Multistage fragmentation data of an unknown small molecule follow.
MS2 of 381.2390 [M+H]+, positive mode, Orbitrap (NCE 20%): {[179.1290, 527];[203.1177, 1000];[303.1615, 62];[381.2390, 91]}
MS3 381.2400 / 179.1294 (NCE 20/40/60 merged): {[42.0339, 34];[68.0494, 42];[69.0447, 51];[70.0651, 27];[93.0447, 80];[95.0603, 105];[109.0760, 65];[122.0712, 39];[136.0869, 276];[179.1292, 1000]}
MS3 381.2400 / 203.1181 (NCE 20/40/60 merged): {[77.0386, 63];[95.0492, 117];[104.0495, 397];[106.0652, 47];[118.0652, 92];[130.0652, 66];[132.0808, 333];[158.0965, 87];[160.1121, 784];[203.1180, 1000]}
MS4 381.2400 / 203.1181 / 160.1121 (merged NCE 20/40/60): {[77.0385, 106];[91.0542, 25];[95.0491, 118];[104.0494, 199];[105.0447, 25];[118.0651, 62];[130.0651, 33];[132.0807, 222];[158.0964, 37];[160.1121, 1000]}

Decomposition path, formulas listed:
C21H29N6O+, minus C12H14N2O gives C9H15N4+
C21H29N6O+, minus C9H14N4 gives C12H15N2O+, minus CHNO gives C11H14N+
1. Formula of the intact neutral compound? C21H28N6O
2. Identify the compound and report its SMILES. C1CN(c2ccnc(C)n2)CCN1C(=O)NC1CCCN(c2ccccc2)C1
